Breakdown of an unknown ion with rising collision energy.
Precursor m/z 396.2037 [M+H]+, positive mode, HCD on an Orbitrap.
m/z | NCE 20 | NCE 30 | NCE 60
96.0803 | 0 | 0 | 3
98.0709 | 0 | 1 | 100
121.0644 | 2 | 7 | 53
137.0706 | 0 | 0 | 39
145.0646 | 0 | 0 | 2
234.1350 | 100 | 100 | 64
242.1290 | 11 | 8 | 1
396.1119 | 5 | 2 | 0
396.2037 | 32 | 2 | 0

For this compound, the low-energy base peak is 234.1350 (C11H16N5O+) and the high-energy base peak is 98.0709 (C4H8N3+).
1. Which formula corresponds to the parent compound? C21H25N5O3
2. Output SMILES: CCCc1cc(=O)nc(-n2nc(C)cc2NC(=O)CCc2ccc(OC)cc2)[nH]1
